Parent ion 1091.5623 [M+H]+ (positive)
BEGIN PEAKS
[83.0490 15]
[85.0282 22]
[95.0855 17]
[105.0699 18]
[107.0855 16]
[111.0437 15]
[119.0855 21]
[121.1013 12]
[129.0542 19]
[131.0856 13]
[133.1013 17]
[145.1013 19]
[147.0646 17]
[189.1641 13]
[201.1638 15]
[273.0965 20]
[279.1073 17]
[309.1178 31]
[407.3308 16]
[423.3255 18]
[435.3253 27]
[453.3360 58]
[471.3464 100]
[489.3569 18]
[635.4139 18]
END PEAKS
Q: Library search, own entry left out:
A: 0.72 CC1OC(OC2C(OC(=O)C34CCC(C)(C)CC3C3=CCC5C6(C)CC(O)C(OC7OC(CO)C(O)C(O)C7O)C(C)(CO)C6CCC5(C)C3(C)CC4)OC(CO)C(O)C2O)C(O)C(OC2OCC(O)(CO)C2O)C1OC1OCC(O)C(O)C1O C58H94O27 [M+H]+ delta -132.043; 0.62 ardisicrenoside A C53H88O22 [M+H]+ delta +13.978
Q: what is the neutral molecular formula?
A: C53H86O23
Q: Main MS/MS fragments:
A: 635.4139 C36H59O9+; 309.1178 C12H21O9+; 273.0965 C12H17O7+; 129.0542 C6H9O3+; 85.0282 C4H5O2+
Q: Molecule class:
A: Lipids and lipid-like molecules > Prenol lipids
Q: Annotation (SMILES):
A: CC1OC(OC2C(OC(=O)C34CCC(C)(C)CC3C3=CCC5C6(C)CC(O)C(OC7OC(CO)C(O)C(O)C7O)C(C)(CO)C6CCC5(C)C3(C)CC4)OC(CO)C(O)C2O)C(O)C(O)C1OC1OCC(O)C(O)C1O
Q: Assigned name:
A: Polygalasaponin F
Q: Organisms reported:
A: Polygala japonica
Q: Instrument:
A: Orbitrap ID-X, MSn scans merged into one pseudo-MS2
Q: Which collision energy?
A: stepped or merged NCE 15/20/40/60
